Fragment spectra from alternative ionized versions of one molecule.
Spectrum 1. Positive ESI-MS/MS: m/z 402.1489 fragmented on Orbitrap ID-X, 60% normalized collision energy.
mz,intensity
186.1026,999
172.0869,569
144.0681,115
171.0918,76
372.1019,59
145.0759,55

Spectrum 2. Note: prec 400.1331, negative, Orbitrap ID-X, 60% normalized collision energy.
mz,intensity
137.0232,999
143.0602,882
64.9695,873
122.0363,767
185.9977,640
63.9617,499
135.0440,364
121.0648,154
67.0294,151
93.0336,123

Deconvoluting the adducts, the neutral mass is 401.1416 from 402.1489 as [M+H]+, 401.1404 from 400.1331 as [M-H]-.
{"formula": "C20H23N3O4S", "fragments": "from the [M+H]+ precursor, 372.1019 C18H18N3O4S+, 186.1026 C11H12N3+, 172.0869 C10H10N3+, 171.0918 C11H11N2+, 144.0681 C9H8N2+", "smiles": "COc1cc(S(=O)(=O)NC(C)c2ccc(-n3ccnc3)cc2)c(OC)cc1C"}
